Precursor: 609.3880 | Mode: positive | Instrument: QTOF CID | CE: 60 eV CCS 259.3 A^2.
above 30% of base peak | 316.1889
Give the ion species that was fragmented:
[2M+Na]+
Formula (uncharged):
C17H27NO3
Elemental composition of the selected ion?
C34H54N2NaO6+
Top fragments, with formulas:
316.1889 C17H27NNaO3+
